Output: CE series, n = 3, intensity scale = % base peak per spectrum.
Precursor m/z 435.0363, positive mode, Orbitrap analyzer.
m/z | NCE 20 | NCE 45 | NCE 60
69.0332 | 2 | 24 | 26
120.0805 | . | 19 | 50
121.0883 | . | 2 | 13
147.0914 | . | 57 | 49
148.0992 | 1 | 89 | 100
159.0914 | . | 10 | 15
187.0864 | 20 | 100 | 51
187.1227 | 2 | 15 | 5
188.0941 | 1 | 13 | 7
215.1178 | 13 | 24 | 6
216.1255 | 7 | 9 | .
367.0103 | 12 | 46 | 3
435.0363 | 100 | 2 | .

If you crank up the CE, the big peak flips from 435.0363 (C19H20BrN2O3S+) to 148.0992 (C9H12N2+).
Adduct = [M+H]+
Fragments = 367.0103 C15H16BrN2O2S+, 215.1178 C13H15N2O+, 188.0941 C11H12N2O+, 187.1227 C12H15N2+, 187.0864 C11H11N2O+, 159.0914 C10H11N2+, 148.0992 C9H12N2+, 147.0914 C9H11N2+
Formula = C19H19BrN2O3S
Smiles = O=C(C1CC1)N1CCCc2ccc(NS(=O)(=O)c3ccc(Br)cc3)cc21
